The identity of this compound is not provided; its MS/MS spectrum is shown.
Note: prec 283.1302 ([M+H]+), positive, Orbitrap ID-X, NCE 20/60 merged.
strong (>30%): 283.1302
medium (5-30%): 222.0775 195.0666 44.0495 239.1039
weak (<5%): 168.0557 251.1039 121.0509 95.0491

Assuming [M+H]+, what neutral mass results? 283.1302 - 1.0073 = 282.1229 Da.
Formula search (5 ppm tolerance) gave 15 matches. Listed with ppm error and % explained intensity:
C14H14N6O +0.1 ppm, 100%
C10H19FN2O6 +0.7 ppm, 87%
C11H23FN2OS2 -2.3 ppm, 87%
C9H14F4N6 +4.7 ppm, 90%
Only C14H14N6O explains m/z 251.1039, assigning it to C13H11N6+; C9H14F4N6 does not.
Looks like C14H14N6O is the answer: fragments fit, +0.1 ppm, RDBE 11.
Fragment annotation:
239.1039 C12H11N6+, loss of C2H4O
222.0775 C12H8N5+, loss of C2H7NO
44.0495 C2H6N+, loss of C12H9N5O
ID: OCCNc1nc(Nc2ccccc2)nc2nccnc12  FORMULA: C14H14N6O
